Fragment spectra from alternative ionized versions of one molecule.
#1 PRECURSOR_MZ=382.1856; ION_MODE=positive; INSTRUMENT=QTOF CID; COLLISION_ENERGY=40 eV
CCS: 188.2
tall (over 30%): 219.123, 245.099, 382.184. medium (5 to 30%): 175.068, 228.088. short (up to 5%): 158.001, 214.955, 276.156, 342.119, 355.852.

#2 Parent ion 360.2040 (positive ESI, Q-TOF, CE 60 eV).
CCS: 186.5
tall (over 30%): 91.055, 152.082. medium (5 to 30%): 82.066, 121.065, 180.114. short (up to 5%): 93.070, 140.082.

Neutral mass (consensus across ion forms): 359.1964 from 382.1856 as [M+Na]+, 359.1967 from 360.2040 as [M+H]+
Q: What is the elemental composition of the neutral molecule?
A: C18H25N5O3
Q: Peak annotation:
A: from the [M+Na]+ precursor, 245.099 C10H14N4NaO2+
Q: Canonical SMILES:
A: COc1ccccc1CNC(=O)NCCCn1nc2n(c1=O)CCCC2
